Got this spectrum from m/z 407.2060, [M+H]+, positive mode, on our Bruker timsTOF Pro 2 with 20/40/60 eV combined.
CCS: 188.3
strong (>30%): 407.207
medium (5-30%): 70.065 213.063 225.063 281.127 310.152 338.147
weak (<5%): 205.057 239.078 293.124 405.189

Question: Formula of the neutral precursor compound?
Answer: C21H25F3N4O
Question: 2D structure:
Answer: O=C(NCC1CCCN(c2cc(C(F)(F)F)nc3ccccc23)C1)C1CCCN1
